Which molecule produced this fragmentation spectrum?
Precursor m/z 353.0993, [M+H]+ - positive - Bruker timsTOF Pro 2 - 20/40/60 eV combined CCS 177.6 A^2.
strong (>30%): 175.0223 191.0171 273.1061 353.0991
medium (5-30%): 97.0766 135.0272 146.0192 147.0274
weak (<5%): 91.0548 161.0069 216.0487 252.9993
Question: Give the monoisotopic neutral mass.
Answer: 352.0915
Question: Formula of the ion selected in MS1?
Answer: C16H21N2O3S2+
Question: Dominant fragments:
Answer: 273.1061 C15H17N2OS+; 175.0223 C10H7OS+; 147.0274 C9H7S+; 135.0272 C8H7S+; 97.0766 C5H9N2+
Question: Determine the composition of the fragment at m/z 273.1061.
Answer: C15H17N2OS+
Question: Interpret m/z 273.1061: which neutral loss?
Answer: CH4O2S
Question: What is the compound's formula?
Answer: C16H20N2O3S2
Question: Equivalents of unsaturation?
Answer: 8
Question: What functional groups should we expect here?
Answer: amide; secondary amine; benzene ring; piperazine; thiophene
Question: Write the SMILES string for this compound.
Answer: CC1CNCCN1C(=O)c1sc2ccccc2c1CS(C)(=O)=O
